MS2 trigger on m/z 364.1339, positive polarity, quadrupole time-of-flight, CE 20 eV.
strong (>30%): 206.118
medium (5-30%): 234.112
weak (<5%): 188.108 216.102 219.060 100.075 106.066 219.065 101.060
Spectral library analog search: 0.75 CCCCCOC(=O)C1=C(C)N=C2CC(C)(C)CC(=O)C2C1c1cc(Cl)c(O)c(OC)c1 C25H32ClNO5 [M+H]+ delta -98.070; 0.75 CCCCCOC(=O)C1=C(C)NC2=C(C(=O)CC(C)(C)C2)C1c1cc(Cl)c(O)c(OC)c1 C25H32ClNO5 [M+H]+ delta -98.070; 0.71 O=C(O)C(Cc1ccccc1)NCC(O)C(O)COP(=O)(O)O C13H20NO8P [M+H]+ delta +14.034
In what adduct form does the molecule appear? [M+H]+
Which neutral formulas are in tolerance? C13H21N3O9 (-3.2 ppm), C19H19F2NO4 (-4.4 ppm), C12H19ClF5N5 (+4.7 ppm), C11H26NO10P (-7.7 ppm); 93 CHNOPSFCl formulas within 10 ppm
What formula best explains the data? C19H19F2NO4
Annotated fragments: 234.112 C13H16NO3+, 216.102 C13H14NO2+
Which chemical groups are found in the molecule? carboxylic acid; amide; benzene ring; aryl fluoride
Identify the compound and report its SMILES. CC(CNC(=O)C(Oc1ccc(F)c(F)c1)c1ccccc1)CC(=O)O
